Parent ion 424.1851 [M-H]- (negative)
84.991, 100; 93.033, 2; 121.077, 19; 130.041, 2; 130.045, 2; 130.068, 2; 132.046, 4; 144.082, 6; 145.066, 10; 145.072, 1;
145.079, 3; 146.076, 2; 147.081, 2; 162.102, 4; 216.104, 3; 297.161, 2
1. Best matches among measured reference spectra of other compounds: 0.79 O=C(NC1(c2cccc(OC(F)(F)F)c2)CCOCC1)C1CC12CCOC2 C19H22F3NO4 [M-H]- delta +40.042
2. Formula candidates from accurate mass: C21H26F3N3O3 (-0.6 ppm), C14H29FN7O5P (-6.6 ppm), C16H33ClN5O4P (-8.2 ppm), C20H21F2N9 (+8.4 ppm); 119 CHNOPSFCl formulas within 10 ppm
3. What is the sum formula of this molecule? C21H26F3N3O3
4. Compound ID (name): 3-(3,5-dimethyl-1H-pyrazol-4-yl)-N-{4-[3-(trifluoromethoxy)phenyl]oxan-4-yl}butanamide
5. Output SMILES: Cc1n[nH]c(C)c1C(C)CC(=O)NC1(c2cccc(OC(F)(F)F)c2)CCOCC1
6. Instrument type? Bruker timsTOF Pro 2
7. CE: 60 eV
8. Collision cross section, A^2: 194.2
